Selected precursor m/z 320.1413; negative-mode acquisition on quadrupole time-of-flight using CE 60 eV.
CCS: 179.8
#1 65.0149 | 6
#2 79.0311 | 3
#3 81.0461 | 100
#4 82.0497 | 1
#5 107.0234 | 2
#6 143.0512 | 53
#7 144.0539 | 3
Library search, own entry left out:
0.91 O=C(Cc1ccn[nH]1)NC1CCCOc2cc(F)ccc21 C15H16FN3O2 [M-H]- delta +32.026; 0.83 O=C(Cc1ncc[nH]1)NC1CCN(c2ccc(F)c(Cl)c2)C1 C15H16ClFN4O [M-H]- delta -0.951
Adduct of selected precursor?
[M-H]-
Neutral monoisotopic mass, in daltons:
321.1477
Which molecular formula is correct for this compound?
C19H19N3O2
Which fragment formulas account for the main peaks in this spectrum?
143.0512 C10H7O-, 81.0461 C4H5N2-, 65.0149 C3HN2-
Enter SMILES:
O=C(Cc1ccn[nH]1)NC1CCCOc2c1ccc1ccccc21
